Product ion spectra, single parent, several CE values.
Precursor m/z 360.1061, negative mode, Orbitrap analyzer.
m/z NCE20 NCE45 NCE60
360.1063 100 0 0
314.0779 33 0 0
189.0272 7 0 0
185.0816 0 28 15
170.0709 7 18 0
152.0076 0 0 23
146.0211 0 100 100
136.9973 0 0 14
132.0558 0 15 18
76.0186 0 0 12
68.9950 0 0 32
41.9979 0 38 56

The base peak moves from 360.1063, C17H13F3N5O-, at the lowest energy to 146.0211, C6H3F3N-, at the highest.
The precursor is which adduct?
[M-H]-
MS2 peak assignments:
185.0816 C10H9N4-, 170.0709 C10H8N3-, 146.0211 C6H3F3N-, 132.0558 C7H6N3-, 76.0186 C5H2N-, 68.9950 CF3-, 41.9979 CNO-
Identify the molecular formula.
C17H14F3N5O
Translate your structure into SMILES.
Cc1cc2ncc3c(n2n1)CCN(C(=O)c1ccc(C(F)(F)F)nc1)C3
